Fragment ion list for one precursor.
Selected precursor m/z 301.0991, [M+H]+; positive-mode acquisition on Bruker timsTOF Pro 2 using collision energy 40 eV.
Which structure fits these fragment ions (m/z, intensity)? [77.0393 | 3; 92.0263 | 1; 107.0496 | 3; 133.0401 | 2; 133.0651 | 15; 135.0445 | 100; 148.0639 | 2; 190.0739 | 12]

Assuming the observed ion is [M+H]+, M is 301.0991 - 1.0073 = 300.0918 Da.
Of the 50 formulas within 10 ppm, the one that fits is C16H13FN2O3 (+2.7 ppm, RDBE 11).
Identify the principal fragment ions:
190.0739 C10H10N2O2+, loss of C6H4FO
107.0496 C7H7O+, loss of C9H7FN2O2
Substructure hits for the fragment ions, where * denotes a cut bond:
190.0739 *Cc1nnc(-c2ccc(OC)cc2)o1
107.0496 *c1ccc(OC)cc1
The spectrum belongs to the C16H13FN2O3 compound COc1ccc(-c2nnc(COc3ccccc3F)o2)cc1.
